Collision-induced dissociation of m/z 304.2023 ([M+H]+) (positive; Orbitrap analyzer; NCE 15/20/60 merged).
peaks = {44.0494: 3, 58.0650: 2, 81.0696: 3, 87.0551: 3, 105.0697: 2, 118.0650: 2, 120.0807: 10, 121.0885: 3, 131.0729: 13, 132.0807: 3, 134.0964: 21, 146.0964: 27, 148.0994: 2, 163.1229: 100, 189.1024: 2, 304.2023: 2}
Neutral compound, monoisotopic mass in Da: 303.1947. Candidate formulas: C10H25N9S (-1.1 ppm), C17H25N3O2 (+1.1 ppm), C15H30NO3P (-4.3 ppm), C16H30ClNO2 (-4.9 ppm); 6 CHNOPSFCl formulas within 5 ppm. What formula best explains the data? C17H25N3O2. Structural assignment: CN1CCN(C(=O)NC2CCC(O)CC2)Cc2ccccc21. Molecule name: 1-methyl-N-[(1r,4r)-4-hydroxycyclohexyl]-2,3,4,5-tetrahydro-1H-1,4-benzodiazepine-4-carboxamide.
